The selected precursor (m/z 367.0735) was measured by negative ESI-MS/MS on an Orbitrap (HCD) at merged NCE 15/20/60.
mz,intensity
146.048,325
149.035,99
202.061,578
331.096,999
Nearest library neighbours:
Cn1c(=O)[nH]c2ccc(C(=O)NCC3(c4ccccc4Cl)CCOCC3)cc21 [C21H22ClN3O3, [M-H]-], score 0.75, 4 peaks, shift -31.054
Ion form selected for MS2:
[M+Cl]-
Top-ranked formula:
C16H17ClN4O2
Determine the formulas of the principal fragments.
331.096 C16H16ClN4O2-, 202.061 C10H8N3O2-
Neutral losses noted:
ClH (hydrogen chloride) to 331.096
What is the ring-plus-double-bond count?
10
Name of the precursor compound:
N-[(4-chloro-1-methyl-1H-pyrrol-2-yl)methyl]-N,3-dimethyl-2-oxo-2,3-dihydro-1H-1,3-benzodiazole-5-carboxamide
Report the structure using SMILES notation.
CN(Cc1cc(Cl)cn1C)C(=O)c1ccc2[nH]c(=O)n(C)c2c1
